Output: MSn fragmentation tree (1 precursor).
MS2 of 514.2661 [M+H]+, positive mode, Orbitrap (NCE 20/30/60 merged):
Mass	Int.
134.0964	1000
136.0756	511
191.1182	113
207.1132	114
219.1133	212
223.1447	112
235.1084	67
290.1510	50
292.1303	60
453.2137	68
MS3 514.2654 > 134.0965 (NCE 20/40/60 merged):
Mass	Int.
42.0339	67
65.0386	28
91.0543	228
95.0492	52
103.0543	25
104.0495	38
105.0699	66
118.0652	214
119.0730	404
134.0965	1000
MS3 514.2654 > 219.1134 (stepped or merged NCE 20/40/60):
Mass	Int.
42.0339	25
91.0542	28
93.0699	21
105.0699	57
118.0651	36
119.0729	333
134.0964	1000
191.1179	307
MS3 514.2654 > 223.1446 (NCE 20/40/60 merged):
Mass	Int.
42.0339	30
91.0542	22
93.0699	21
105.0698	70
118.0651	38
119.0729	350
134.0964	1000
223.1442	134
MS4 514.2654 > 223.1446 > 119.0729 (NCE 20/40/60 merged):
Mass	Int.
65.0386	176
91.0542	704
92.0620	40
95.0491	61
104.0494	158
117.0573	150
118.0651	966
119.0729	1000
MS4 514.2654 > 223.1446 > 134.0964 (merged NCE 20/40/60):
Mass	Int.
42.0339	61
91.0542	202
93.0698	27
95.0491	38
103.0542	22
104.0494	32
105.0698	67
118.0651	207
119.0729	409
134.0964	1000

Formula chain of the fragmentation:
C26H36N5O6+ -(C17H24N4O6)-> C9H12N+
C26H36N5O6+ -(C14H21N3O4)-> C12H15N2O2+
C26H36N5O6+ -(C14H17N3O4)-> C12H19N2O2+ -(C4H10NO2)-> C8H9N+
C26H36N5O6+ -(C14H17N3O4)-> C12H19N2O2+ -(C3H7NO2)-> C9H12N+
1. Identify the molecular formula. C26H35N5O6
2. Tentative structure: CC(NC(=O)C(N)Cc1ccc(O)cc1)C(=O)NCC(=O)N(C)C(Cc1ccccc1)C(=O)NCCO
3. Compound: DAMGO
